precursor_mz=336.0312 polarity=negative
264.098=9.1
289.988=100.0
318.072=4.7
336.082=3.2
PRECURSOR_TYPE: [M-H]-. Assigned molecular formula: C15H13Cl2N3O2. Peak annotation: 289.988 C13H6Cl2N3O-. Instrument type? Orbitrap ID-X. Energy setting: NCE 15.
